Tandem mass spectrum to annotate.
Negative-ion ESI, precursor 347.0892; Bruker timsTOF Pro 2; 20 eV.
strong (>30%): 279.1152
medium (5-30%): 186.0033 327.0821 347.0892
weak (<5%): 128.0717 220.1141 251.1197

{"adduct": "[M-H]-", "precursor_ion": "C14H17F2N2O4S-", "neutral_losses": "FH (hydrogen fluoride) to 327.0821", "formula": "C14H18F2N2O4S", "rdbe": "6", "groups": "amide, sulfonamide, benzene ring, aryl fluoride", "smiles": "NC(=O)C1(CNS(=O)(=O)Cc2c(F)cccc2F)CCOCC1"}
